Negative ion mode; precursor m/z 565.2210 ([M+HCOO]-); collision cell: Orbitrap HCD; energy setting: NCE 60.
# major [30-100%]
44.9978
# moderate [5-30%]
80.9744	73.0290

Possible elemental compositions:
C28H37ClO7 (0.0 ppm), C20H34F5N4O4P (-1.9 ppm), C15H32F3N10O5P (-3.6 ppm), C26H34ClFN4O4 (-4.7 ppm); 171 CHNOPSFCl formulas within 5 ppm
Which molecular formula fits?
C28H37ClO7
What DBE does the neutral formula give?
10
Structural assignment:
CCC(=O)OCC(=O)C1(OC(=O)CC)C(C)CC2C3CCC4=CC(=O)C=CC4(C)C3(Cl)C(O)CC21C
Putative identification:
Beclomethasone dipropionate
